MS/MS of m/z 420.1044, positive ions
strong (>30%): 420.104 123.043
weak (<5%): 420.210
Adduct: [M+H]+
Candidate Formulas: C16H17ClF3N5O3 (-0.2 ppm), C19H21N3O4S2 (-0.5 ppm), C13H27Cl2N5O2S2 (-2.9 ppm); 109 CHNOPSFCl formulas within 5 ppm
Formula: C19H21N3O4S2
Precursor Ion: C19H22N3O4S2+
Groups: amide; sulfone; benzene ring; piperazine; furan; thiazole
Smiles: Cc1cc(C(=O)N2CCN(c3nc4c(S(C)(=O)=O)cccc4s3)CC2)c(C)o1
Instrument: Orbitrap ID-X
Collision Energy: NCE 20
